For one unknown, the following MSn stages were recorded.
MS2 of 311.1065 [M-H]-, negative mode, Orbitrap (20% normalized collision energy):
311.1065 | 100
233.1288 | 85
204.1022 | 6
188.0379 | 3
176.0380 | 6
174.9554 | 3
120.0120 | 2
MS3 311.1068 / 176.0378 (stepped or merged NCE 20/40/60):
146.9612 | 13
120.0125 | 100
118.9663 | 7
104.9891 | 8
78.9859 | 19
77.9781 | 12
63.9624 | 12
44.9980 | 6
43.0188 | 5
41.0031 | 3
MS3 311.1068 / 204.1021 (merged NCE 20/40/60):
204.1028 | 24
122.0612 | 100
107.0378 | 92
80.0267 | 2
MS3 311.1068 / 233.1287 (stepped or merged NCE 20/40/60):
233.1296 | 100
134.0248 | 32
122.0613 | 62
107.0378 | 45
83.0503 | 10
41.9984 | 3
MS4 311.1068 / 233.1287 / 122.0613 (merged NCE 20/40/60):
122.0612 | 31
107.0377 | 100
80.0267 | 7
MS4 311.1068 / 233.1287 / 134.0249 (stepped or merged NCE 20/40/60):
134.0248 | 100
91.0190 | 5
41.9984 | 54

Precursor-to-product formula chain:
C14H19N2O4S-, minus C8H9NO gives C6H10NO3S-
C14H19N2O4S-, minus C2H5NO2S gives C12H14NO2-
C14H19N2O4S-, minus CH2O2S gives C13H17N2O2-, minus C6H9NO gives C7H8NO-
C14H19N2O4S-, minus CH2O2S gives C13H17N2O2-, minus C6H13N gives C7H4NO2-
{"formula": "C14H20N2O4S", "smiles": "c1cccc(NC(=O)C2CCCN(S(C)(=O)=O)C2)c1OC", "name": "N-(2-methoxyphenyl)-1-(methylsulfonyl)piperidine-3-carboxamide"}
